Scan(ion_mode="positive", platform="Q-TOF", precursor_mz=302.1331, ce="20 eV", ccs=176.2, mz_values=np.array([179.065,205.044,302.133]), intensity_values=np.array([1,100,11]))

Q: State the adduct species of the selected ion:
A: [M+H-CH3OH]+
Q: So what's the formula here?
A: C17H23N3O2S
Q: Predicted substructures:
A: amide, methoxy, thiazole
Q: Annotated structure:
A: COC(C)(CNC(=O)c1cc(-c2csc(C)n2)cn1C)C1CC1
